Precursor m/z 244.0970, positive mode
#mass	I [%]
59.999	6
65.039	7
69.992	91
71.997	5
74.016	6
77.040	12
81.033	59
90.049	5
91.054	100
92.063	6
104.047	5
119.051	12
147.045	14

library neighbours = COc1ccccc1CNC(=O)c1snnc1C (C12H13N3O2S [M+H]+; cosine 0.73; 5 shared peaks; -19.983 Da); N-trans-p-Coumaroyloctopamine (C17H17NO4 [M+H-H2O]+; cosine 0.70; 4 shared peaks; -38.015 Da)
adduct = [M+H]+
candidate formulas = C6H15ClFN5O2 (-0.4 ppm), C14H13NO3 (+0.7 ppm), C8H19Cl2N3O (-3.3 ppm), C9H13F4NO2 (+6.1 ppm), C7H18FN3OS2 (+9.0 ppm); 18 CHNOPSFCl formulas within 10 ppm
formula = C14H13NO3
fragments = 147.045 C9H7O2+; 91.054 C7H7+; 81.033 C5H5O+
smiles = O=C(NCc1ccco1)c1ccc2c(c1)CCO2
instrument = Bruker timsTOF Pro 2
collision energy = 60 eV
ccs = 153.5
